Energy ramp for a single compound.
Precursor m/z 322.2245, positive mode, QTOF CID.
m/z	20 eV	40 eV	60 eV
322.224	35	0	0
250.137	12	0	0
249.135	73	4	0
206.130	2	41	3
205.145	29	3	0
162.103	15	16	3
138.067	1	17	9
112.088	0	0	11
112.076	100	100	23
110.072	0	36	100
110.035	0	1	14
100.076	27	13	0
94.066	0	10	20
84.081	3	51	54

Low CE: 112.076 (C6H10NO+) most intense. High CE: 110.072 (C5H8N3+) most intense.
Q: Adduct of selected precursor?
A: [M+H]+
Q: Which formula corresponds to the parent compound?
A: C16H27N5O2
Q: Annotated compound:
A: N4-(1-ethyl-1H-pyrazol-4-yl)-N1-methyl-N1-(propan-2-yl)piperidine-1,4-dicarboxamide
Q: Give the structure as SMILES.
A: CCn1cc(NC(=O)C2CCN(C(=O)N(C)C(C)C)CC2)cn1
